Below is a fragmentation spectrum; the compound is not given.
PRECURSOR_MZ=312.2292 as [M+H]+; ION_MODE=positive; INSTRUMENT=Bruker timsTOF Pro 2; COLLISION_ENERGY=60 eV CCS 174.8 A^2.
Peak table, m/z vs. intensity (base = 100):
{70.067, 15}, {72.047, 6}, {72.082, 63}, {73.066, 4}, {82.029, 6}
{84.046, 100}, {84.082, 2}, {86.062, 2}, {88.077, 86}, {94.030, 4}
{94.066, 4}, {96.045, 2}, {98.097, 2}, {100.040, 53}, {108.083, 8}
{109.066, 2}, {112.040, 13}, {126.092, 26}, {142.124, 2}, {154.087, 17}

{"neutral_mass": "311.2209", "fragments": "154.087 C8H12NO2+; 126.092 C7H12NO+; 112.040 C5H6NO2+; 100.040 C4H6NO2+; 88.077 C4H10NO+; 84.046 C4H6NO+; 72.082 C4H10N+; 70.067 C4H8N+", "formula": "C16H29N3O3", "rdbe": "4", "groups": "amide; lactam; tertiary amine; morpholine", "smiles": "CC(C)N1CC(C(=O)NCC(C)(C)N2CCOCC2)CC1=O", "name": "N-[2-methyl-2-(morpholin-4-yl)propyl]-5-oxo-1-(propan-2-yl)pyrrolidine-3-carboxamide"}
